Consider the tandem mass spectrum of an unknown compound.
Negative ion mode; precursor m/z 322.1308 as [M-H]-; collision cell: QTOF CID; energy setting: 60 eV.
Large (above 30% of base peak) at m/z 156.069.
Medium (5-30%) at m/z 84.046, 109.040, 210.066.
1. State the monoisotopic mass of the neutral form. 323.1382
2. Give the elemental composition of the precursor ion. C17H16N5O2-
3. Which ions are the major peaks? 210.066 C12H8N3O-, 156.069 C10H8N2-, 109.040 C5H5N2O-
4. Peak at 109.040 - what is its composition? C5H5N2O-
5. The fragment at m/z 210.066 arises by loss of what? C5H8N2O
6. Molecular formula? C17H17N5O2
7. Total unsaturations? 12
8. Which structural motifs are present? amide; benzene ring; pyrazole
9. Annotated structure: Cc1cnn(-c2ccc(C(=O)NCc3nnc(C4CC4)o3)cc2)c1
